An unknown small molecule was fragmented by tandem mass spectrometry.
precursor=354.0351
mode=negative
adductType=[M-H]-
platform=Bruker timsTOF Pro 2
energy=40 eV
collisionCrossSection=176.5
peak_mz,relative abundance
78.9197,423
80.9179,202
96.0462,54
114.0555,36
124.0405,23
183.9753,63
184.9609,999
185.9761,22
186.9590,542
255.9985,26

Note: [M-H]- assumed; M = 354.0351 + 1.0073 = 355.0424 Da.
Elemental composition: C15H18BrNO4, +1.3 ppm, RDBE 7.
Product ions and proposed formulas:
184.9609 C7H6BrO-, loss of C8H11NO3
114.0555 C5H8NO2-, loss of C10H9BrO2
96.0462 C5H6NO-, loss of C10H11BrO3
78.9197 Br-, loss of C15H17NO4; bromide
The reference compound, Cc1ccc(OC(C)C(=O)NC2CC(C(=O)O)C2)c(Br)c1, has the formula C15H18BrNO4.
